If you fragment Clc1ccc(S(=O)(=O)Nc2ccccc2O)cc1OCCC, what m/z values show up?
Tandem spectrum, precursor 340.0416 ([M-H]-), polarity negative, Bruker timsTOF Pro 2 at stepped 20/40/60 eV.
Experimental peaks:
(233.005 1.00) [C9H10ClO3S-]; (126.996 0.35) [C6H4ClO-]; (111.001 0.08) [C6H4Cl-]; (340.042 0.06) [C15H15ClNO4S-]
Collision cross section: 177.4
